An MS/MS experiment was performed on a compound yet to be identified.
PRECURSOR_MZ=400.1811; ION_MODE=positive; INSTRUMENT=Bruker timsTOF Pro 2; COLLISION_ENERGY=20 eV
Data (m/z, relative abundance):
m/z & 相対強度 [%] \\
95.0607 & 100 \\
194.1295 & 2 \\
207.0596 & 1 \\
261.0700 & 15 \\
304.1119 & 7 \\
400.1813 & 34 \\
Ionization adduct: [M+H]+. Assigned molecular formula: C20H25N5O2S. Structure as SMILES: C1CCCc2c1sc1ncn(CCC(=O)N(CC)Cc3cnn(C)c3)c(=O)c21.
